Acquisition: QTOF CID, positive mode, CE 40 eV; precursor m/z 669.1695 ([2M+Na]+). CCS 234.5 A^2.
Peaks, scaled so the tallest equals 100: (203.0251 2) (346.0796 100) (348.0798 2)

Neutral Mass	323.0904
Formula	C15H15F2N3OS
